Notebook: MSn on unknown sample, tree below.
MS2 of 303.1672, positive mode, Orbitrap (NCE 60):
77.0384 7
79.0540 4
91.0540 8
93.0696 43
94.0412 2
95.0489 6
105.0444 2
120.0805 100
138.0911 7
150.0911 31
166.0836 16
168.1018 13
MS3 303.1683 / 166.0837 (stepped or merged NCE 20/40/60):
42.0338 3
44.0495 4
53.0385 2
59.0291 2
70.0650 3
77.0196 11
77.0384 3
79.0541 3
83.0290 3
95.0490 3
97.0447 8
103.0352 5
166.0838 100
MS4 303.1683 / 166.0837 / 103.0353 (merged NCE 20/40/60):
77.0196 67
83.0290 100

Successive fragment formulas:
C15H22F3N2O+, minus C8H11NO gives C7H11F3N+, minus C2H6FN gives C5H5F2+
Selected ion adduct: [M+H]+. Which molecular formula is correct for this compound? C15H21F3N2O. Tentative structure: COc1c(C)cnc(CN2CCC(C(F)(F)F)CC2)c1C.
